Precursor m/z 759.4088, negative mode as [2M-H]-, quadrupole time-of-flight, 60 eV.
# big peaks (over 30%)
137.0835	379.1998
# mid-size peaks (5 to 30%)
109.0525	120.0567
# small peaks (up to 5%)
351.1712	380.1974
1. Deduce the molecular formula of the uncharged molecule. C19H24N8O
2. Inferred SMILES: Cc1cc(C)nc(-n2nc(C)c(CC(=O)NC3(c4nnc[nH]4)CCC3)c2C)n1
